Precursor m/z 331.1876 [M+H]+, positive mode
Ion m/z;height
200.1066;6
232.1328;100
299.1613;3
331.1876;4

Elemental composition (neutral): C16H22N6O2. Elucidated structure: COC(=O)N1CCCC(Nc2nnn(C)n2)c2cc(C)cc(C)c21. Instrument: Orbitrap ID-X. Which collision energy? NCE 15%.
